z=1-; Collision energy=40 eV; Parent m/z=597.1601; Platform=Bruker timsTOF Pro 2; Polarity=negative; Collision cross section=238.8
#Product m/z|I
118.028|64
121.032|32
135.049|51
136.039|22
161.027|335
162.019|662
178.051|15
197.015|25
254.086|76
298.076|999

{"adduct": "[2M-H]-", "formula": "C13H17NO5S", "rdbe": "6", "smiles": "CC(C)(C)S(=O)(=O)CC(=O)Nc1cccc(C(=O)O)c1"}
